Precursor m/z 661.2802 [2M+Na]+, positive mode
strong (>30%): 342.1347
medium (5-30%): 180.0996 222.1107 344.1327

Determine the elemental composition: C14H25NO5S. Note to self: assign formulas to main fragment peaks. 342.1347 C14H25NNaO5S+; 222.1107 C10H17NNaO3+; 180.0996 C8H15NNaO2+. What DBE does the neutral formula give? 3. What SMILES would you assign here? N1(C(=O)CS(=O)(=O)C(C)(C)C)CCCC(CCC(=O)O)C1. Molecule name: 3-{1-[2-(2-methylpropane-2-sulfonyl)acetyl]piperidin-3-yl}propanoic acid. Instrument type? Bruker timsTOF Pro 2. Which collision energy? 20/40/60 eV combined. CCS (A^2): 241.1.
